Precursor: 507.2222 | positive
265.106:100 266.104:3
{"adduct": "[2M+Na]+", "neutral_mass": "242.1168", "formula": "C13H14N4O", "instrument": "Bruker timsTOF Pro 2", "collision_energy": "20/40/60 eV combined", "ccs": "241.0"}
